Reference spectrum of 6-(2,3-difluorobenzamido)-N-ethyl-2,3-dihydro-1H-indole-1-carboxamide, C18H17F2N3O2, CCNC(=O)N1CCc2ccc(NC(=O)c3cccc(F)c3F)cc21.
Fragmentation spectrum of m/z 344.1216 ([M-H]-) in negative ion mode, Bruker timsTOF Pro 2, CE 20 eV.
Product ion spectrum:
113.0210:15[C6H3F2-] 159.0564:100[C9H7N2O-] 230.0934:4[C12H12N3O2-] 273.0852:15[C15H11F2N2O-] 344.1225:58[C18H16F2N3O2-]
